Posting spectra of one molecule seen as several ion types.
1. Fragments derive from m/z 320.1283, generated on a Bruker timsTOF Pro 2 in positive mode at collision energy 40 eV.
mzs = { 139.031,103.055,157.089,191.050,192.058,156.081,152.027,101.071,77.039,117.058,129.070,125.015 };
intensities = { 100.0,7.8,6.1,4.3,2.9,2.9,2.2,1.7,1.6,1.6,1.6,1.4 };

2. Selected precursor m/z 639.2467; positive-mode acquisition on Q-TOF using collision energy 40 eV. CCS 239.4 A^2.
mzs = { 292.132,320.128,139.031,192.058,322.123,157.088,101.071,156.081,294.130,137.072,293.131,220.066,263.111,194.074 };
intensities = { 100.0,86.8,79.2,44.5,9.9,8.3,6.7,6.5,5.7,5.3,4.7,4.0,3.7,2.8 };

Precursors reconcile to 319.1210 from 320.1283 as [M+H]+, 319.1197 from 639.2467 as [2M+H]+.
Formula: C15H18ClN5O
Fragments: from the [2M+H]+ precursor, 320.128 C15H19ClN5O+; 292.132 C14H19ClN5+; 139.031 C8H8Cl+; 101.071 C4H9N2O+
Smiles: Cc1cc(Cl)ccc1Cn1cc(CN2CCNC(=O)C2)nn1
